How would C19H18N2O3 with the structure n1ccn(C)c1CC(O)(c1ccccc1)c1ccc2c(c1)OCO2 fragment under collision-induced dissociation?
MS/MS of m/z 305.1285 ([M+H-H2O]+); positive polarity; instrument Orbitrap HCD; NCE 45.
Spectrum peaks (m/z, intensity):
strong (>30%): 214.074 [C12H10N2O2+] 305.128 [C19H17N2O2+]
medium (5-30%): 170.083 [C11H10N2+] 196.090
